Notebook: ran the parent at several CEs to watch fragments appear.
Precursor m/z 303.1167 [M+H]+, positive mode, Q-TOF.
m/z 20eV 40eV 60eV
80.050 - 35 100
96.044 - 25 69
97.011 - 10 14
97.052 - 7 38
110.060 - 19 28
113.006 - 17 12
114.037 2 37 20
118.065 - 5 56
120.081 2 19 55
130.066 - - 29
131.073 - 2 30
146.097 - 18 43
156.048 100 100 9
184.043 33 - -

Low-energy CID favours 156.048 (C7H10NOS+), whereas high-energy CID favours 80.050 (C5H6N+).
Fragments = 184.043 C8H10NO2S+; 156.048 C7H10NOS+; 146.097 C10H12N+; 131.073 C9H9N+; 130.066 C9H8N+; 120.081 C8H10N+; 118.065 C8H8N+; 114.037 C5H8NS+
Formula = C16H18N2O2S
Smiles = Cc1cc(CSC(C)C(=O)N2CCc3ccccc32)no1
